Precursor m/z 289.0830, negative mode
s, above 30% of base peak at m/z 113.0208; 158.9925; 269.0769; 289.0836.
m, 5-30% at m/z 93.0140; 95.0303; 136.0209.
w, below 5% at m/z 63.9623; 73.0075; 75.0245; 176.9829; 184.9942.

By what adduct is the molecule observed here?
[M-H]-
Which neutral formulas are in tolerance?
C12H16F2N2O2S (+0.8 ppm), C13H20FO2PS (-1.0 ppm), C10H10N8O3 (+9.3 ppm); 43 CHNOPSFCl formulas within 10 ppm
Molecular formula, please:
C12H16F2N2O2S
Which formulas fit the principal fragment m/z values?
269.0769 C12H14FN2O2S-, 158.9925 C6H4FO2S-, 113.0208 C6H3F2-, 95.0303 C6H4F-, 93.0140 C6H2F-, 73.0075 C6H-, 63.9623 O2S-
From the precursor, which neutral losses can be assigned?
FH (hydrogen fluoride) to 269.0769
Candidate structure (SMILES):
O=S(=O)(NCC1CCCCN1)c1cccc(F)c1F
Which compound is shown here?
2,3-difluoro-N-[(piperidin-2-yl)methyl]benzene-1-sulfonamide
MS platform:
Bruker timsTOF Pro 2
Which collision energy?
stepped 20/40/60 eV
CCS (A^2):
163.4
